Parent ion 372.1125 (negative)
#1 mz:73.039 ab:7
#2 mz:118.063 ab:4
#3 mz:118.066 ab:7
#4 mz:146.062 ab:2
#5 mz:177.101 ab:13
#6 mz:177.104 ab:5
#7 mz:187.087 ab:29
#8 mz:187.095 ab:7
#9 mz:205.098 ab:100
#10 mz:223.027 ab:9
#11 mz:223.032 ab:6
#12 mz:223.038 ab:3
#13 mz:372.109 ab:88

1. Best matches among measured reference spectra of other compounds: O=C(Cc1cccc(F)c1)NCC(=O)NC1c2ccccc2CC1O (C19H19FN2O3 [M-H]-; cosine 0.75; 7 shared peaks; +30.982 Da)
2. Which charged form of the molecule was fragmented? [M-H]-
3. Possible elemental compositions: C10H22ClFN7O3P (+0.9 ppm), C19H20ClN3O3 (+1.2 ppm), C11H18F3N5O6 (-3.1 ppm), C15H21F5NO2P (-8.7 ppm); 103 CHNOPSFCl formulas within 10 ppm
4. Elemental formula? C19H20ClN3O3
5. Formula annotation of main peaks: 223.027 C10H8ClN2O2-; 205.098 C11H13N2O2-; 187.095 C7H13N3O3-; 187.087 C11H11N2O-; 118.066 C8H8N-; 118.063 C3H8N3O2-; 73.039 C2H5N2O-
6. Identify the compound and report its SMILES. c1cccc2c1CC(O)C2NC(=O)CNC(=O)NCc1ccc(Cl)cc1
7. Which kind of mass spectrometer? Bruker timsTOF Pro 2
8. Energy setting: 20/40/60 eV combined
9. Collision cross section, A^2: 193.5
